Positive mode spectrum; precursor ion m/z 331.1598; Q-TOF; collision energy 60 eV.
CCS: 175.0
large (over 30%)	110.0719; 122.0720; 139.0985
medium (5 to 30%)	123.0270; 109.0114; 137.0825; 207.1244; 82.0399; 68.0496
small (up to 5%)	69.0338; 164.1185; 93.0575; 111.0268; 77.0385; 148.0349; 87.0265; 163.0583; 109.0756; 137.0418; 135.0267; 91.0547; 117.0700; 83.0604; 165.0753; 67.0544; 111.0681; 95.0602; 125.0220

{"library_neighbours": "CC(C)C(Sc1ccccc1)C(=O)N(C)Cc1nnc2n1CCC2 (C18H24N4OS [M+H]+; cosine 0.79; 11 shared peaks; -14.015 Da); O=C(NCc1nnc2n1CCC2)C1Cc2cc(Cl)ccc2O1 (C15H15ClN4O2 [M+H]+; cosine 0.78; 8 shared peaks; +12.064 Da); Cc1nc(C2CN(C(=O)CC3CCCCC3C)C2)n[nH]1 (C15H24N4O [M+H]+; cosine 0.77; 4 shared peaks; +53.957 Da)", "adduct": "[M+H]+", "formula": "C17H22N4OS", "diagnostic_ions": "77.0385 = phenyl", "groups": "amide; thioether; benzene ring", "smiles": "CC(C)C(Sc1ccccc1)C(=O)NCc1nnc2n1CCC2"}
